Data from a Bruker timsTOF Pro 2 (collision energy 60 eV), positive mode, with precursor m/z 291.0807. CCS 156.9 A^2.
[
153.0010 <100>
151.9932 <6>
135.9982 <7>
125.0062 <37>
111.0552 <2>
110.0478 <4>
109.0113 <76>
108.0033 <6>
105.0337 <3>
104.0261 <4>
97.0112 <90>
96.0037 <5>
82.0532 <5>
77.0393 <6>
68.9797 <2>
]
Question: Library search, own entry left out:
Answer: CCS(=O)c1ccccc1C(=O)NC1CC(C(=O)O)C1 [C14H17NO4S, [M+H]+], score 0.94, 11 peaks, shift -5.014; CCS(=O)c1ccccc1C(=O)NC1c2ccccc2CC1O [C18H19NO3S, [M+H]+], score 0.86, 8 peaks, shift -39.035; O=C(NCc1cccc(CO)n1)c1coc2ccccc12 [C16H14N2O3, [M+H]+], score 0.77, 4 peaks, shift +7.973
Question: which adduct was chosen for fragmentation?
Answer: [M+H]+
Question: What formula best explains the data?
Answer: C14H14N2O3S
Question: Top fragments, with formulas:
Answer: 153.0010 C7H5O2S+, 151.9932 C7H4O2S+, 135.9982 C7H4OS+, 125.0062 C6H5OS+, 109.0113 C6H5S+, 108.0033 C6H4S+, 97.0112 C5H5S+, 77.0393 C6H5+
Question: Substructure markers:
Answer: 77.0393 = phenyl
Question: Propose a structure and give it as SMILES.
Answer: CCS(=O)c1ccccc1C(=O)Nc1ncccc1O
